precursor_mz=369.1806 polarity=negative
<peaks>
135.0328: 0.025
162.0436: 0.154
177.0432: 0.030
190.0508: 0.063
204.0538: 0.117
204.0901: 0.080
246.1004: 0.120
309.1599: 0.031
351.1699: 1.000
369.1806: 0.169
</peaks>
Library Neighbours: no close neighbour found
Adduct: [M-H]-
Candidate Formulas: C21H26N2O4 (-3.7 ppm), C17H36ClO2PS (+4.5 ppm), C17H30N4OS2 (+4.8 ppm); 30 CHNOPSFCl formulas within 5 ppm
Formula: C21H26N2O4
Class: Organoheterocyclic compounds > Benzoxazines > Benzoxazinones
Smiles: Cc1ccccc1CC(C)(C)NCC(O)c1ccc(O)c2c1OCC(=O)N2
Instrument: Orbitrap ID-X
Collision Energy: NCE 30
